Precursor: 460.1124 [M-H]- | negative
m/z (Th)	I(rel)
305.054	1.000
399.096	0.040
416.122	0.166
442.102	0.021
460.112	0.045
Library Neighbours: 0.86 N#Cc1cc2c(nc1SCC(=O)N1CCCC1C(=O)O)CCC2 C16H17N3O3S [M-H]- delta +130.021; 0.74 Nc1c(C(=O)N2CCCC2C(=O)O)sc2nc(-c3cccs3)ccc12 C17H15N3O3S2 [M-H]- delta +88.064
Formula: C25H20FN3O3S
Smiles: c1(-c2ccc(F)cc2)cc(-c2ccccc2)nc(SCC(=O)N2CCCC2C(=O)O)c1C#N
Name: 1-({[3-cyano-4-(4-fluorophenyl)-6-phenyl-2-pyridinyl]sulfanyl}acetyl)proline
Instrument: Orbitrap ID-X
Collision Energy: NCE 15%
